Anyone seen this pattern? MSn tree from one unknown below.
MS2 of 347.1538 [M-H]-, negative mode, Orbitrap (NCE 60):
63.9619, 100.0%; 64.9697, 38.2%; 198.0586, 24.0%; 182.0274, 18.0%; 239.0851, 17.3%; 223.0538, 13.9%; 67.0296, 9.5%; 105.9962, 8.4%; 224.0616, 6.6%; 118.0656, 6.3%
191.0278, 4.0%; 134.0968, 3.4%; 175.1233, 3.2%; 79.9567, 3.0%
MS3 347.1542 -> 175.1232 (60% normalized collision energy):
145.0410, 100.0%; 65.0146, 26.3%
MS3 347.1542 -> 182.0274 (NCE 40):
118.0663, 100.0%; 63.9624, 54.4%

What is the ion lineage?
C17H23N4O2S- -(C9H15N3)-> C8H8NO2S-
Formula: C17H24N4O2S
Smiles: Cc1ccc(S(=O)(=O)NC2CC(Cn3cccn3)C2)cc1N(C)C
